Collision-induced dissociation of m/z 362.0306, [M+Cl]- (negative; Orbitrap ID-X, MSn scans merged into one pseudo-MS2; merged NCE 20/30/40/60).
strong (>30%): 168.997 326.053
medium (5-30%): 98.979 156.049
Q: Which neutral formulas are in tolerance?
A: C9H12F3N5O3S (-0.3 ppm), C14H15ClFN3OS (+1.1 ppm), C12H14FN5OS2 (-3.6 ppm), C10H17NO9S (-3.7 ppm), C12H20ClFNO2PS (-4.0 ppm); 39 CHNOPSFCl formulas within 5 ppm
Q: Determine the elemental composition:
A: C14H15ClFN3OS
Q: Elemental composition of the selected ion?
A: C14H15Cl2FN3OS-
Q: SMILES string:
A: c1c(Nc2nc(N)c(C(=O)C(C)(C)C)s2)ccc(F)c1Cl
